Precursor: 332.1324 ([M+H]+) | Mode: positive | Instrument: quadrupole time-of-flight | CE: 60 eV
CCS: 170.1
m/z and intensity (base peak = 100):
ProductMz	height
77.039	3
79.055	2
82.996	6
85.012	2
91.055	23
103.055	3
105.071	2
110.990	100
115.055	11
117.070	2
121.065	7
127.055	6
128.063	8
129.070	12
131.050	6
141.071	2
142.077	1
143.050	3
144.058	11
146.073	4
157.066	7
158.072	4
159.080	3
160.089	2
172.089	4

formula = C18H21NO3S
smiles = COc1ccccc1C1(CNC(=O)c2cccs2)CCOCC1
